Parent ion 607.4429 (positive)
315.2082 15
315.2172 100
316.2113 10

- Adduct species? [2M+Na]+
- Give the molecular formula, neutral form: C16H28N4O
- Rings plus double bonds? 5
- Instrument: Bruker timsTOF Pro 2
- Energy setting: 40 eV
- CCS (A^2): 266.3
